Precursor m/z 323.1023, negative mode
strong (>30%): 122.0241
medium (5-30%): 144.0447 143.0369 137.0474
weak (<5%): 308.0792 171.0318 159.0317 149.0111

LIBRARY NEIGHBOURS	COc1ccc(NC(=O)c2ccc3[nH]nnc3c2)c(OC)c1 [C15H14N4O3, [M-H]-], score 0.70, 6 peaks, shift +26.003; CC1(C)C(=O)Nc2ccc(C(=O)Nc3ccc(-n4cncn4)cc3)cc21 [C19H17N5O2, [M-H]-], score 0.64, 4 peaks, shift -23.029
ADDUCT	[M-H]-
FORMULA	C18H16N2O4
FRAGMENTS	144.0447 C9H6NO-, 143.0369 C9H5NO-, 137.0474 C7H7NO2-
SMILES	COc1ccc(NC(=O)c2c[nH]c3ccccc3c2=O)c(OC)c1
INSTRUMENT	Orbitrap ID-X
COLLISION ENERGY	NCE 60%
